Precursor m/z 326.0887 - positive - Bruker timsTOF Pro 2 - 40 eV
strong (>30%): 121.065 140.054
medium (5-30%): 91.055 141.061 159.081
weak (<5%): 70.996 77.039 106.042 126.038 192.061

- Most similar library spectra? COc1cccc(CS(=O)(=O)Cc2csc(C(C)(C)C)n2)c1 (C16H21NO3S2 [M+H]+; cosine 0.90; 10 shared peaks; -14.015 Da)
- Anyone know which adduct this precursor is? [M+H]+
- Candidate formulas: C10H20ClF3NO3P (-2.2 ppm), C15H19NO3S2 (+2.4 ppm), C8H8F5N9 (-2.6 ppm), C8H19F3N3O3PS (-7.0 ppm), C12H15N5O4S (-9.4 ppm); 65 CHNOPSFCl formulas within 10 ppm
- Write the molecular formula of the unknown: C15H19NO3S2
- What's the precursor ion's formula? C15H20NO3S2+
- Major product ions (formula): 141.061 C7H11NS+; 140.054 C7H10NS+; 121.065 C8H9O+
- Are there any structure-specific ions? 91.055 = benzyl/tropylium, 77.039 = phenyl
- What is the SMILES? COc1cccc(CS(=O)(=O)Cc2csc(C(C)C)n2)c1
